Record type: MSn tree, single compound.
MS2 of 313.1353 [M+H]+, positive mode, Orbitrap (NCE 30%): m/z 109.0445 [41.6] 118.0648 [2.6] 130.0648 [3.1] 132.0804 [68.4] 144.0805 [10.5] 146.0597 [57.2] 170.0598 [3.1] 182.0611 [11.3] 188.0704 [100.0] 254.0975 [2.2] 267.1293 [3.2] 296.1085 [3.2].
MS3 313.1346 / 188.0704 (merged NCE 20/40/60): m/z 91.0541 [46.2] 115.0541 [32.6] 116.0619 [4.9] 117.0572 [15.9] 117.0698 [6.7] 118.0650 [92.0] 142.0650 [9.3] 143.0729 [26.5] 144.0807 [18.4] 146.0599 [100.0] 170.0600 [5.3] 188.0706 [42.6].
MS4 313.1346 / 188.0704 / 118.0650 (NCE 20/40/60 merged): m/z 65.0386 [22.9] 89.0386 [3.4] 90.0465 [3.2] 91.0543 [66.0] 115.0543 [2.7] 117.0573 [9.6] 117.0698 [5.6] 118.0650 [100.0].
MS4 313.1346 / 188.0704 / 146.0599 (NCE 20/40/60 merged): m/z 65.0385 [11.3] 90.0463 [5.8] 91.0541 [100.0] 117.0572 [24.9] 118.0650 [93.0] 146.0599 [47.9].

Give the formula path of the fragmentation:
C18H18FN2O2+, minus C7H8FN gives C11H10NO2+, minus C3H2O2 gives C8H8N+
C18H18FN2O2+, minus C7H8FN gives C11H10NO2+, minus C2H2O gives C9H8NO+
{"formula": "C18H17FN2O2", "name": "N-(2-fluorobenzyl)tryptophan", "smiles": "O=C(O)C(Cc1c[nH]c2ccccc12)NCc1ccccc1F"}
